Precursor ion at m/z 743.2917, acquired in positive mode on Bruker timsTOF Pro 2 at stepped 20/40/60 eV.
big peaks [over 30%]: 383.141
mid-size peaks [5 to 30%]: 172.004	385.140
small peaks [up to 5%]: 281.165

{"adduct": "[2M+Na]+", "formula": "C19H24N2O3S", "fragments": "172.004 C4H7NNaO3S+", "smiles": "CS(=O)(=O)CCNC(=O)N1CCC(c2cccc3ccccc23)CC1"}
